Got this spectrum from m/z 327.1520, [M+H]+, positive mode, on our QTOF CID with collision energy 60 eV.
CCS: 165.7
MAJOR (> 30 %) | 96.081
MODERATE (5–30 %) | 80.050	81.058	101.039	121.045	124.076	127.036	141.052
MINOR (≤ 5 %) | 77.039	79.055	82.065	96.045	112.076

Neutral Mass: 326.1442
Fragments: 141.052 C8H7F2+; 127.036 C7H5F2+; 124.076 C7H10NO+; 101.039 C8H5+; 96.081 C6H10N+
Diagnostic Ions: 77.039 = phenyl
Formula: C16H20F2N2O3
Rdbe: 7
Groups: amide, alcohol, benzene ring, piperidine, aryl fluoride
Smiles: NC(=O)CC1(O)CCCN(C(=O)CCc2ccc(F)cc2F)C1
